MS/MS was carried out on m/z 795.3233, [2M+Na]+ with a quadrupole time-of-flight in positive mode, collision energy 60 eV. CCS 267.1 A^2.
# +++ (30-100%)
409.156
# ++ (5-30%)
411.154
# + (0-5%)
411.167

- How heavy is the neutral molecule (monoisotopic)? 386.1664
- Anyone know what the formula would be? C21H26N2O3S
- Composition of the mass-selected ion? C42H52N4NaO6S2+
- Hydrogen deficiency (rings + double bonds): 10
